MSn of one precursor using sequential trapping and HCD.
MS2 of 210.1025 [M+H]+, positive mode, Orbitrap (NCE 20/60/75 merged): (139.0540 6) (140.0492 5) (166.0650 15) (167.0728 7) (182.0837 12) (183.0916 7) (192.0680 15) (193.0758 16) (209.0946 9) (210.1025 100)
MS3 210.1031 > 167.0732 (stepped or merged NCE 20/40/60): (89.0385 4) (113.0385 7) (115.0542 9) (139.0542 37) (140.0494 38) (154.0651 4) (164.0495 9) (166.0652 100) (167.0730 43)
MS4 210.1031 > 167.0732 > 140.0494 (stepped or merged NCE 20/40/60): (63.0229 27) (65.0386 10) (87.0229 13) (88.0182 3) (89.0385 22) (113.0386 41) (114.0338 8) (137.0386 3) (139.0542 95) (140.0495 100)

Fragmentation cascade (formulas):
C13H12N3+ -(CH3N2)-> C12H9N+ -(C2H3)-> C10H6N+
FORMULA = C13H11N3
CLASS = Benzoquinolines
SMILES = Nc1ccc2cc3ccc(N)cc3nc2c1
NAME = Proflavine
